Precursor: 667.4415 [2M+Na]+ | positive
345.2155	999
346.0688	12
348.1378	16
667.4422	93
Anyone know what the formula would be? C18H30N2O3. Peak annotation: 345.2155 C18H30N2NaO3+. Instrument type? Bruker timsTOF Pro 2. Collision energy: 20 eV. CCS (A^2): 263.3.
